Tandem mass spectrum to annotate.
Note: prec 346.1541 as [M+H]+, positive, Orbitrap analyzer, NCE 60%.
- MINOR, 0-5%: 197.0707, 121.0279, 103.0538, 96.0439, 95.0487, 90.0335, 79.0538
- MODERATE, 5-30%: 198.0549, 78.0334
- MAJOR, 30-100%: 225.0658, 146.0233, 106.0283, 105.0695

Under [M+H]+, neutral M equals 346.1541 - 1.0073 = 345.1468 Da.
5 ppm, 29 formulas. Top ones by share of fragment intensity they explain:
C11H17F2N9O2 -1.5 ppm, 100%
C21H19N3O2 -2.6 ppm, 100%
C12H21FN7O2P -2.9 ppm, 100%
C13H21ClFN7O -3.4 ppm, 100%
Candidate C21H19N3O2 preferred (-2.6 ppm, RDBE 14); candidates such as C11H17F2N9O2 achieve the same coverage only with more heteroatom kinds.
Main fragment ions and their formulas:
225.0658 C13H9N2O2+, loss of C8H11N
146.0233 C8H4NO2+, loss of C13H16N2
106.0283 C6H4NO+, loss of C15H16N2O
105.0695 C8H9+, loss of C13H11N3O2
79.0538 C6H7+, loss of C15H13N3O2
78.0334 C5H4N+, loss of C16H16N2O2
These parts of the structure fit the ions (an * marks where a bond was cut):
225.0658 *C(=O)c1ccccc1NC(=O)c1cccnc1
146.0233 *C(=O)Nc1ccccc1C(*)=O
106.0283 *C(=O)c1cccnc1
105.0695 *C(C)c1ccccc1
This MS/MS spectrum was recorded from CC(NC(=O)c1ccccc1NC(=O)c1cccnc1)c1ccccc1, which has the formula C21H19N3O2.
